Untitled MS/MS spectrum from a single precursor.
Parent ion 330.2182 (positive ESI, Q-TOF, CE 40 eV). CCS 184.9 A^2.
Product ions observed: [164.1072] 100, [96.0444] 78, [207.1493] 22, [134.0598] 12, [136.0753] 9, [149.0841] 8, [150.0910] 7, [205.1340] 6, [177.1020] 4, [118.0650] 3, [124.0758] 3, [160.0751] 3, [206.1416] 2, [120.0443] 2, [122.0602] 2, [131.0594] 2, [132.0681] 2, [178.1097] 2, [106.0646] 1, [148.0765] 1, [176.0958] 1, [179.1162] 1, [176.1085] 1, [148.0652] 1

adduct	[M+H]+
formula	C19H27N3O2
rdbe	8
smiles	CCOc1ccccc1N1CCN(Cc2c(CC)noc2C)CC1
